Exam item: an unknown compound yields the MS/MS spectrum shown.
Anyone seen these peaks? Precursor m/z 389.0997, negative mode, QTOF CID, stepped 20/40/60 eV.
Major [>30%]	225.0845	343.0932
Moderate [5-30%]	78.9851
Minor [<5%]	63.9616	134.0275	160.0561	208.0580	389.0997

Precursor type [M+HCOO]-; M(neutral) = 389.0997 - 44.9982 = 344.1015 Da.
Elemental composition C15H18F2N2O3S (+2.5 ppm, RDBE 7), picked from 93 formulas within 10 ppm.
Fragment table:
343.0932 C15H17F2N2O3S-, loss of formic acid from the adduct (CH2O2)
225.0845 C11H11F2N2O-, loss of C5H8O4S
160.0561 C10H7FN-, loss of C6H12FNO5S
78.9851 CH3O2S-, loss of C15H16F2N2O3
Structural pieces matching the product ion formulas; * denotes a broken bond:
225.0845 *NC(=O)NC1CCCc2c(F)cc(F)cc21
Identification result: 1-[(1R)-5,7-difluoro-1,2,3,4-tetrahydronaphthalen-1-yl]-3-(1,1-dioxo-1lambda6-thiolan-3-yl)urea (C15H18F2N2O3S) with SMILES C1(NC(=O)NC2CCCc3c(F)cc(F)cc32)CCS(=O)(=O)C1.
